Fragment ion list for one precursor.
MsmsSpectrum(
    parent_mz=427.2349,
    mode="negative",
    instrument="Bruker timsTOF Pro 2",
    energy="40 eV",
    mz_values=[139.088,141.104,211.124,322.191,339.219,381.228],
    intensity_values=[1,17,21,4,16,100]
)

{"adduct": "[M+HCOO]-", "neutral_mass": "382.2369", "precursor_ion": "C23H31N4O4-", "formula": "C22H30N4O2", "rdbe": "10", "smiles": "CC(=O)NC1CCCN(C(=O)CN2CCC(c3c[nH]c4ccccc34)CC2)C1"}
